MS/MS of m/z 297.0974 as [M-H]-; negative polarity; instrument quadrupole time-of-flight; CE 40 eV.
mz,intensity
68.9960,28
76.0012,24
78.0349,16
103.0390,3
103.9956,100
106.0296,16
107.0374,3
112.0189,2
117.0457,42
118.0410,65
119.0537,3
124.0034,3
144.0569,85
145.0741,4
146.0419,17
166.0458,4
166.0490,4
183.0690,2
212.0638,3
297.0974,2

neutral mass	298.1041
precursor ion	C13H12F3N4O-
fragments	144.0569 C8H6N3-, 118.0410 C6H4N3-, 103.9956 C3F2NO-
formula	C13H13F3N4O
rdbe	8
groups	amide; aniline nitrogen; nitrile; pyridine; pyrrolidine; trifluoromethyl
smiles	N#Cc1cccnc1N1CCCC1C(=O)NCC(F)(F)F
